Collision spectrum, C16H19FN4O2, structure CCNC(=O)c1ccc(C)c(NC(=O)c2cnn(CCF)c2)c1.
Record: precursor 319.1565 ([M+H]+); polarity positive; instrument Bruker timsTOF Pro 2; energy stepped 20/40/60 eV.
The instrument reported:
95.024	16%
109.102	4%
141.046	100%
171.082	9%
229.079	15%
248.118	9%
274.099	94%
319.160	11%
